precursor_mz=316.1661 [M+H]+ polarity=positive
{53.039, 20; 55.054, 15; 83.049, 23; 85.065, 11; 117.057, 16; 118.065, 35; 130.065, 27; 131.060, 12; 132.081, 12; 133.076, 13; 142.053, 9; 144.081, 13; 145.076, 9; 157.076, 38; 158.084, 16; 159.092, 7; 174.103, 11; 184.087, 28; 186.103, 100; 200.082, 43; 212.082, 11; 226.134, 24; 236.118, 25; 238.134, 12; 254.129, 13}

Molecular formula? C17H21N3O3. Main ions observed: 236.118 C15H14N3+; 200.082 C11H10N3O+; 186.103 C11H12N3+; 184.087 C11H10N3+; 157.076 C10H9N2+. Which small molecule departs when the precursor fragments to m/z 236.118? C2H8O3. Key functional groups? amide, methoxy, benzene ring, pyrazole. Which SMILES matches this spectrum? N(C(=O)C1(OC)CCOCC1)c1cc(C)n(-c2ccccc2)n1. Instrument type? Orbitrap ID-X. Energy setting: NCE 60%.
